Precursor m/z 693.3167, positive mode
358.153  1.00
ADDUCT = [2M+Na]+
NEUTRAL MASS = 335.1634
FORMULA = C20H21N3O2
INSTRUMENT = Bruker timsTOF Pro 2
COLLISION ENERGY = 40 eV
CCS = 250.6
